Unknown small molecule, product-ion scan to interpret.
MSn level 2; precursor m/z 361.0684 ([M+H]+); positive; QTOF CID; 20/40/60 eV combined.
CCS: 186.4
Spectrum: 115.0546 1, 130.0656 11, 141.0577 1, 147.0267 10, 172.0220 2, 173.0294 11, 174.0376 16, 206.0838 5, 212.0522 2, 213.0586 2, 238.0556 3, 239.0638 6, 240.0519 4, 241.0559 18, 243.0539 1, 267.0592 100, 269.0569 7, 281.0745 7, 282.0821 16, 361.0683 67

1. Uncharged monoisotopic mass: 360.0602
2. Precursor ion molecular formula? C17H17N2O3S2+
3. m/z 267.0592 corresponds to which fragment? C15H11N2OS+
4. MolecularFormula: C17H16N2O3S2
5. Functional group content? aniline nitrogen; sulfonamide; benzene ring; furan; thiazole
6. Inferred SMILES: CC1Cc2cc(-c3csc(-c4ccco4)n3)ccc2N1S(C)(=O)=O
